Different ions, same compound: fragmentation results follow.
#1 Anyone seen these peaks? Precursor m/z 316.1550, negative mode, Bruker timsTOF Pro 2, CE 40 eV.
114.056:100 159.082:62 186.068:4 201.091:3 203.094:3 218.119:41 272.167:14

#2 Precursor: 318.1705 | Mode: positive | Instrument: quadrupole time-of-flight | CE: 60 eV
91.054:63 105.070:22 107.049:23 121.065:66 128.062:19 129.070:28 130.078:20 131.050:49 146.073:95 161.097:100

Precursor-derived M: 317.1623 from 316.1550 as [M-H]-, 317.1632 from 318.1705 as [M+H]+.
formula: C18H23NO4
fragments: from the [M+H]+ precursor, 161.097 C11H13O+; 146.073 C10H10O+; 131.050 C9H7O+; 121.065 C8H9O+; 91.054 C7H7+
name: 1-[2-(6-methoxy-1,2,3,4-tetrahydronaphthalen-1-yl)acetyl]pyrrolidine-3-carboxylic acid
smiles: COc1ccc2c(c1)CCCC2CC(=O)N1CCC(C(=O)O)C1
